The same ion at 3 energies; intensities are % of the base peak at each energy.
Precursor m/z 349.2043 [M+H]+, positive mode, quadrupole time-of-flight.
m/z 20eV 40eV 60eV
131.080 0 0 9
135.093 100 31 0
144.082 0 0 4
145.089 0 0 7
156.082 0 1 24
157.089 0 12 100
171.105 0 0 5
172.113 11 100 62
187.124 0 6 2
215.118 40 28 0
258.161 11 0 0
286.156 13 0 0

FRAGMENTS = 286.156 C16H20N3O2+, 135.093 C5H12FN2O+
FORMULA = C18H25FN4O2
SMILES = Cc1ccc2c(CCNC(=O)NC(C)C(=O)NCCF)cn(C)c2c1
